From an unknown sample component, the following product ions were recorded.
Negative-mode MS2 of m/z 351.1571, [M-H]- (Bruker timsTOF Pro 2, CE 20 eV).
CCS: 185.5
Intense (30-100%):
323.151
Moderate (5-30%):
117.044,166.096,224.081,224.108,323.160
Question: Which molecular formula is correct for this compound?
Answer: C18H20N6O2
Question: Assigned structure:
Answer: COC1CC(c2ncc[nH]2)N(C(=O)c2cn(-c3ccccc3C)nn2)C1
